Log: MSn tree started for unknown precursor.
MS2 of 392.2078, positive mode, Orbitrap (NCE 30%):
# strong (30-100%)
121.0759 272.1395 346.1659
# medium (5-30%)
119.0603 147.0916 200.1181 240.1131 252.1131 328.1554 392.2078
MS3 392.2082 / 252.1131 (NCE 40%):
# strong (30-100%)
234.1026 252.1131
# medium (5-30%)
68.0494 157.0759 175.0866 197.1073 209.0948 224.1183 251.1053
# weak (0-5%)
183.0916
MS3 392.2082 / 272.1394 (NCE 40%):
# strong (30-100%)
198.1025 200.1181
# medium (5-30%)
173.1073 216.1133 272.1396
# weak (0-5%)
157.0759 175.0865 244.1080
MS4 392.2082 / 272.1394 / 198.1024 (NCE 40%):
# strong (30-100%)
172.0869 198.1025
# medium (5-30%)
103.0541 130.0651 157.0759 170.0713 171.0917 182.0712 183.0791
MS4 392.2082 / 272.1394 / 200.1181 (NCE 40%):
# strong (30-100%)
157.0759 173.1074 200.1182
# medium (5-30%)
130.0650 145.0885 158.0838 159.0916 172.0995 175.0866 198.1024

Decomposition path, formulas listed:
C22H26N5O2+, minus C7H12N2O gives C15H14N3O+
C22H26N5O2+, minus C7H8N2 gives C15H18N3O2+, minus C3H6O2 gives C12H12N3+
C22H26N5O2+, minus C7H8N2 gives C15H18N3O2+, minus C3H4O2 gives C12H14N3+
ADDUCT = [M+H]+
FORMULA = C22H25N5O2
SMILES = CCOC(=O)c1nc2cc(C)c(C)cc2nc1N1CCN(c2ccccn2)CC1
NAME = ETHYL 6,7-DIMETHYL-3-[4-(PYRIDIN-2-YL)PIPERAZIN-1-YL]QUINOXALINE-2-CARBOXYLATE
